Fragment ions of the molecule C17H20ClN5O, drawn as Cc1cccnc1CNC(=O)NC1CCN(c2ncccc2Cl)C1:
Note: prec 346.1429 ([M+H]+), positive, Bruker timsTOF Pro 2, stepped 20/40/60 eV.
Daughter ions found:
79.0542   10; 106.0654   100 (C7H8N+); 123.0922   34 (C7H11N2+);
149.0716   89 (C8H9N2O+); 181.0535   15 (C9H10ClN2+); 198.0798   22 (C9H13ClN3+);
224.0593   19 (C10H11ClN3O+)
